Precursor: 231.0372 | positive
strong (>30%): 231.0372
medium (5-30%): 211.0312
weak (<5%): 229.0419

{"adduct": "[M+H]+", "neutral_mass": "230.0303", "candidate_formulas": "C7H16ClO2PS (+0.9 ppm), C9H5F3N2O2 (-1.7 ppm), C12H4F2N2O (+3.3 ppm); 11 CHNOPSFCl formulas within 5 ppm", "formula": "C9H5F3N2O2", "fragments": "211.0312 C9H5F2N2O2+", "neutral_losses": "FH (hydrogen fluoride) to 211.0312", "smiles": "O=C(O)c1ccc2nc(C(F)(F)F)cn2c1", "instrument": "Orbitrap ID-X", "collision_energy": "20% (normalized)"}
